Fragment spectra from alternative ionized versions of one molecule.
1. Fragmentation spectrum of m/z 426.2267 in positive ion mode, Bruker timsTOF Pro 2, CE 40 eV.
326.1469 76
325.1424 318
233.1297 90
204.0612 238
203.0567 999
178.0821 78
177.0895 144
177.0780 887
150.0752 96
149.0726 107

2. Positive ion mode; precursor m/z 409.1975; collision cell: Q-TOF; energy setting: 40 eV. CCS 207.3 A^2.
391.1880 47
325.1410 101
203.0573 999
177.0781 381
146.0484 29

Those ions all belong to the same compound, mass 408.1929 from 426.2267 as [M+NH4]+, 408.1902 from 409.1975 as [M+H]+.
FORMULA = C21H24N6O3
FRAGMENTS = from the [M+H]+ precursor, 391.1880 C21H23N6O2+; 325.1410 C16H17N6O2+; 203.0573 C9H7N4O2+; 177.0781 C8H9N4O+
SMILES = Cc1ccc(NC(=O)C(C)(C)C)cc1NC(=O)c1cnn(-c2ccc(=O)[nH]n2)c1C
